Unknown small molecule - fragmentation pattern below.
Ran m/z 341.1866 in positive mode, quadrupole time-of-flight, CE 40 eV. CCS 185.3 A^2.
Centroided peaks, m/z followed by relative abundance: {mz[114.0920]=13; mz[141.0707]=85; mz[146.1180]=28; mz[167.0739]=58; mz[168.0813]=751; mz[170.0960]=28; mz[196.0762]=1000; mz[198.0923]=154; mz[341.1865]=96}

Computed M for [M+H]+: 341.1866 - 1.0073 = 340.1793
Formula: C20H24N2O3, +1.9 ppm, RDBE 10 (one of 41 candidates at 10 ppm).
Identify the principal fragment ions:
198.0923 C13H12NO+, loss of C7H13NO2
196.0762 C13H10NO+, loss of C7H15NO2
168.0813 C12H10N+, loss of C8H15NO3
167.0739 C12H9N+, loss of C8H16NO3
Interpreted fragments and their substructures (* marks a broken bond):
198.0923 *C(=O)c1ccc(-c2ccccc2)nc1C
196.0762 *C(=O)c1ccc(-c2ccccc2)nc1C
168.0813 *c1ccc(-c2ccccc2)nc1C
167.0739 *c1ccc(-c2ccccc2)nc1C
Best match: COCC1CC(OC)CN1C(=O)c1ccc(-c2ccccc2)nc1C [C20H24N2O3]
